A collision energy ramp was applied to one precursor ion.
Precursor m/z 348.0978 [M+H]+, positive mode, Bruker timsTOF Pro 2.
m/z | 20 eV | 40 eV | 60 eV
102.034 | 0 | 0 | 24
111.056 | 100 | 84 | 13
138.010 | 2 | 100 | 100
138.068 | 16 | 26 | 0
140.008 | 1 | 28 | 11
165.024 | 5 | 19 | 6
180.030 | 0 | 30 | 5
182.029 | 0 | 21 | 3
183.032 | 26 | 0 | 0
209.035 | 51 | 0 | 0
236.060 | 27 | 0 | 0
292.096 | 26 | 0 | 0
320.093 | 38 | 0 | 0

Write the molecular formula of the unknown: C14H14ClN7O2. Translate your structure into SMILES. C(C)(NC(=O)Cn1nnc(-c2ccc(Cl)cc2)n1)c1nc(C)no1. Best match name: 2-[5-(4-chlorophenyl)-2H-1,2,3,4-tetrazol-2-yl]-N-[1-(3-methyl-1,2,4-oxadiazol-5-yl)ethyl]acetamide.
